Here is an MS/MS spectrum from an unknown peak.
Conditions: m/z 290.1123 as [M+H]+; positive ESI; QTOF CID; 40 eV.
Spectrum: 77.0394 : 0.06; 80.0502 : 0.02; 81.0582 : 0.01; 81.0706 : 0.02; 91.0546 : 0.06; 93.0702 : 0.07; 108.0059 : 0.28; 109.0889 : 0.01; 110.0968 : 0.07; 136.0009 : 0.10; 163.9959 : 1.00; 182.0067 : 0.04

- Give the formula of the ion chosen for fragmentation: C12H15F3N3O2+
- m/z 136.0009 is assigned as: C4HF3NO+
- Single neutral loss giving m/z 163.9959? C7H14N2
- State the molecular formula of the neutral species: C12H14F3N3O2
- What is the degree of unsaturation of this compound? 6
- What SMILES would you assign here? NC1CN(C(=O)c2coc(C(F)(F)F)n2)CC12CCC2
